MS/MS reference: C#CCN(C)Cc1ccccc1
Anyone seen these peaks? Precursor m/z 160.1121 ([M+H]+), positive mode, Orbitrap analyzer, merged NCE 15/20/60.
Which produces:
91.054 100 C7H7+
160.112 25 C11H14N+
65.039 22 C5H5+
129.070 3 C10H9+
56.049 3 C3H6N+
68.049 3 C4H6N+
